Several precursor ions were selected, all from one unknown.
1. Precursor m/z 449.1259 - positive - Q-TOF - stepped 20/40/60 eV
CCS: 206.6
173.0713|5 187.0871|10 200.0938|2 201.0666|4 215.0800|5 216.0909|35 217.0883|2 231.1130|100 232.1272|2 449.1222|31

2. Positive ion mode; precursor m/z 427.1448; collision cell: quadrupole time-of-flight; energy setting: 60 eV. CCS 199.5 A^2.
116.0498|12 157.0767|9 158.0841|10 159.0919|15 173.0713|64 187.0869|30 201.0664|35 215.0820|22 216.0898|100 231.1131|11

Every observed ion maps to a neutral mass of 426.1367 from 449.1259 as [M+Na]+, 426.1375 from 427.1448 as [M+H]+.
1. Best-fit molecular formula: C21H22N4O4S
2. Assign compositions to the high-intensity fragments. from the [M+H]+ precursor, 231.1131 C13H15N2O2+, 216.0898 C12H12N2O2+, 215.0820 C12H11N2O2+, 187.0869 C11H11N2O+, 116.0498 C8H6N+
3. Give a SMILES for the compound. c1(OC)cc(OC)cc(C(NS(=O)(=O)Cc2ccc(C#N)cc2)c2nccn2C)c1
